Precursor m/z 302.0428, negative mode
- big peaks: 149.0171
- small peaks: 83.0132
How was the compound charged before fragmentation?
[M-H]-
Neutral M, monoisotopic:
303.0500
Formula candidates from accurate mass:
C14H13N3OS2 (+0.2 ppm), C11H9ClF3N5 (+0.7 ppm), C9H8F3N7S (-4.4 ppm); 25 CHNOPSFCl formulas within 5 ppm
Assigned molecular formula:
C14H13N3OS2
Structure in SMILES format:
n1c(-c2ccsc2)ccn1CCNC(=O)c1ccsc1
Which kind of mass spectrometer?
Orbitrap ID-X
CE:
NCE 30
